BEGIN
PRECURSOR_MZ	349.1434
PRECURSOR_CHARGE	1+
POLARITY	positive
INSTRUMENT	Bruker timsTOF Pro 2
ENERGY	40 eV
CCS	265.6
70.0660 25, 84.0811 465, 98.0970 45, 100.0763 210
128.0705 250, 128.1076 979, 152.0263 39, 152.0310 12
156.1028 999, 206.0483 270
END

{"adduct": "[M+H]+", "candidate_formulas": "C9H19F3N6O5 (-2.2 ppm), C17H21ClN4O2 (+2.4 ppm), C19H21FO5 (-3.4 ppm), C17H20F4O3 (+3.6 ppm); 81 CHNOPSFCl formulas within 10 ppm", "formula": "C17H21ClN4O2", "fragments": "206.0483 C10H9ClN3+, 156.1028 C8H14NO2+, 128.1076 C7H14NO+, 128.0705 C6H10NO2+, 100.0763 C5H10NO+, 98.0970 C6H12N+, 84.0811 C5H10N+", "smiles": "CCOC(=O)C1CCCN1Cc1nnc(-c2ccc(Cl)cc2)n1C"}
